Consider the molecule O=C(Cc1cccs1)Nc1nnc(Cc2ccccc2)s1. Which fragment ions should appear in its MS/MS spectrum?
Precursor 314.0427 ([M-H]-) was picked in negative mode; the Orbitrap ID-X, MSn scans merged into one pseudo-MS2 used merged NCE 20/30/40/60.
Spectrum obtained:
40.007/12
41.014/24
45.976/4
49.008/11
57.976/100
61.008/2
68.002/10
68.980/11
72.987/75
93.988/3
94.996/58 <C5H3S->
96.004/3 <C5H4S->
97.012/3 <C5H5S->
120.082/5
122.991/48 <C6H3OS->
148.023/11
165.013/49
190.044/92 <C9H8N3S->
314.042/85 <C15H12N3OS2->
